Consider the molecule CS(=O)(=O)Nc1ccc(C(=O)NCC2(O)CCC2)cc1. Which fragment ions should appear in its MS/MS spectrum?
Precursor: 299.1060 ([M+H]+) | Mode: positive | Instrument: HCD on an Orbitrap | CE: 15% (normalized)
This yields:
84.0807 12 C5H10N+
198.0219 85 C8H8NO3S+
281.0956 100 C13H17N2O3S+
299.1060 14 C13H19N2O4S+
